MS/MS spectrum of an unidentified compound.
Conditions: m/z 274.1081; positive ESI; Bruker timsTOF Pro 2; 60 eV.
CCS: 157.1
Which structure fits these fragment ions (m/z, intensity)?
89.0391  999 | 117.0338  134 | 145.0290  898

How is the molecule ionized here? [M+H]+
Mass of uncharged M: 273.1001
Formula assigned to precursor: C15H16NO4+
What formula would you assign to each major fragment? 145.0290 C9H5O2+, 117.0338 C8H5O+, 89.0391 C7H5+
What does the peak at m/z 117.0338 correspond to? C8H5O+
Name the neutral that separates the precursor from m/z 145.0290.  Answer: C6H11NO2
So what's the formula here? C15H15NO4
Index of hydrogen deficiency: 9
Identify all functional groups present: carboxylic acid; amide; benzene ring; piperidine; furan
Structure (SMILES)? O=C(c1coc2ccccc12)N1CCCC(C(=O)O)C1
